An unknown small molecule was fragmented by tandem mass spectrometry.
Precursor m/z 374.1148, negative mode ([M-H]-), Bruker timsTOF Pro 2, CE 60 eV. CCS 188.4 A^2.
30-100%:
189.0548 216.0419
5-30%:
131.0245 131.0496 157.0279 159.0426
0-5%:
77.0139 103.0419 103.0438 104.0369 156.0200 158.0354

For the [M-H]- case the neutral comes to 374.1148 + 1.0073 = 375.1221 Da.
Mass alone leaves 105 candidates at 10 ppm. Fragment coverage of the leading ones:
C21H17N3O4 +0.5 ppm, 100%
C14H17N9O2S -1.4 ppm, 100%
C11H15F2N9O4 +1.5 ppm, 100%
C18H18FN3O5 -2.6 ppm, 100%
Coverage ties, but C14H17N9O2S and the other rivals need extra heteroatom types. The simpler C21H17N3O4 is right (+0.5 ppm; RDBE 15).
Fragment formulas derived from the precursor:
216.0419 C10H6N3O3-, loss of C11H10O
158.0354 C8H4N3O-, loss of C13H12O3
156.0200 C8H2N3O-, loss of C13H14O3
131.0245 C7H3N2O-, loss of C14H13NO3
Portions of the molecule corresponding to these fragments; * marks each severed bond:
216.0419 *C(=O)Nc1ccc2[nH]nc(C(=O)OC)c2c1
Final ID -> c1(C(=O)OC)n[nH]c2ccc(NC(=O)c3cc4ccccc4cc3OC)cc12 | C21H17N3O4
